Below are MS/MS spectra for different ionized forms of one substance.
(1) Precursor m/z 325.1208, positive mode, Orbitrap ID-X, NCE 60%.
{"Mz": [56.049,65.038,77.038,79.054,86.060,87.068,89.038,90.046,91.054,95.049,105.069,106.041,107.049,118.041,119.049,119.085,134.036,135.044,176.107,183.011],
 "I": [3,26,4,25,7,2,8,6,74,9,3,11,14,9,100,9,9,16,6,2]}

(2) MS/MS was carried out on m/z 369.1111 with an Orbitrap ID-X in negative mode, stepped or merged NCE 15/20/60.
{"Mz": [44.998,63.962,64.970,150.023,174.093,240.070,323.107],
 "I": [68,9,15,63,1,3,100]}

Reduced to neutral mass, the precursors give 324.1135 from 325.1208 as [M+H]+; 324.1129 from 369.1111 as [M+HCOO]-.
FORMULA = C15H20N2O4S
FRAGMENTS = from the [M+H]+ precursor, 119.049 C8H7O+; 118.041 C8H6O+; 91.054 C7H7+; 89.038 C7H5+; 86.060 C4H8NO+
SMILES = Cc1ccc(S(=O)(=O)N2CCOCC2)cc1C(=O)NC1CC1
